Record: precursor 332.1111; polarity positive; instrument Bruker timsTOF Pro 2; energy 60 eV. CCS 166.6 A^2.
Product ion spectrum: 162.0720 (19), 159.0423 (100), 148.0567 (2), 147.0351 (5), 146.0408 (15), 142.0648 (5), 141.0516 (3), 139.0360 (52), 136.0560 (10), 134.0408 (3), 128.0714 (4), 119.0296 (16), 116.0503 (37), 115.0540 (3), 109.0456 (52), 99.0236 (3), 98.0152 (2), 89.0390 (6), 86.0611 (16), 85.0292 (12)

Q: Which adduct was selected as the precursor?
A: [M+H]+
Q: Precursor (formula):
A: C15H17F3NO4+
Q: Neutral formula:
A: C15H16F3NO4
Q: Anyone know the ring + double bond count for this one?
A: 7
Q: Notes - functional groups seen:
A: carboxylic acid; amide; benzene ring; morpholine; trifluoromethyl
Q: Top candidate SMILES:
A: O=C(O)CC1CN(C(=O)Cc2ccccc2C(F)(F)F)CCO1
